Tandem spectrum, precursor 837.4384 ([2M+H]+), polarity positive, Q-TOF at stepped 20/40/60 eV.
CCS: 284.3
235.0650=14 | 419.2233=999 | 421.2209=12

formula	C20H30N6O2S
smiles	CSc1nc2nc(C)c(CC(=O)N3CCCC(CN4CCOCC4)C3)c(C)n2n1
